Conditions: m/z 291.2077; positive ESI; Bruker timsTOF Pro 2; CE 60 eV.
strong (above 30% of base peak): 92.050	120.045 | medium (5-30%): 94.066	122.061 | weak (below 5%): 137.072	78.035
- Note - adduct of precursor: [M+H]+
- Neutral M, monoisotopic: 290.1994
- Precursor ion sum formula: C17H27N2O2+
- MolecularFormula: C17H26N2O2
- Calculate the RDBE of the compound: 6
- Any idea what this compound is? 2-methyl-N-[2-(pentan-3-yl)oxan-4-yl]pyridine-3-carboxamide
- Elucidated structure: CCC(CC)C1CC(NC(=O)c2cccnc2C)CCO1
